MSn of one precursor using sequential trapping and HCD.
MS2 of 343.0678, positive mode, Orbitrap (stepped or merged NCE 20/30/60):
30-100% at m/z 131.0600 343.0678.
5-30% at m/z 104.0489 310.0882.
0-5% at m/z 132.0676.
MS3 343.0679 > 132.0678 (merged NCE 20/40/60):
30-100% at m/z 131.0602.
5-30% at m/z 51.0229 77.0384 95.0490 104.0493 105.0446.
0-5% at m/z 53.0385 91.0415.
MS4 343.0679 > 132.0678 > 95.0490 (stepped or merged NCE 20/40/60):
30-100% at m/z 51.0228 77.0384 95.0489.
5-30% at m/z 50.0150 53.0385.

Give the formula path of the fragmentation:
C16H15N4OS2+ -(C8H7N2OS2)-> C8H8N2+
{"adduct": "[M+H]+", "formula": "C16H14N4OS2", "smiles": "Cc1cc2c(=O)n(C)c(SCc3nc4ccccc4[nH]3)nc2s1"}
